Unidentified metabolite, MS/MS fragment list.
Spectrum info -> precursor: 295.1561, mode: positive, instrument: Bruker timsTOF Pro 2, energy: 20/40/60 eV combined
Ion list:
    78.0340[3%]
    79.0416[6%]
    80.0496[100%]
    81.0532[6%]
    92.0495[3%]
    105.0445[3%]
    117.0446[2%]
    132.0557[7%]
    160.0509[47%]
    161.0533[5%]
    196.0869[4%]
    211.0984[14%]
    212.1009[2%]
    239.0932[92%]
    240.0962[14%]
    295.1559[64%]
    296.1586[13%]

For [M+H]+ the neutral molecule weighs 295.1561 - 1.0073 = 294.1488.
A 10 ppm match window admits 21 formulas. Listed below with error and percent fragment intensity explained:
C14H19FN4O2 -1.3 ppm, 52%
C9H20ClFN8 +1.6 ppm, 79%
C17H18N4O +2.6 ppm, 87%
C10H15FN10 +7.8 ppm, 44%
C14H22N4OS -8.9 ppm, 52%
Fragment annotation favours C17H18N4O, with a +2.6 ppm error and RDBE of 11.
Observed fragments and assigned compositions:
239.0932 C13H11N4O+, loss of butene (C4H8)
211.0984 C12H11N4+, loss of C5H8O
196.0869 C12H10N3+, loss of C5H9NO
160.0509 C8H6N3O+, loss of C9H13N
132.0557 C7H6N3+, loss of C10H13NO
80.0496 C5H6N+, loss of C12H13N3O
79.0416 C5H5N+, loss of C12H14N3O
What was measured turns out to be CC(C)(C)n1c(NC(=O)c2ccncc2)nc2ccccc21, i.e. C17H18N4O.
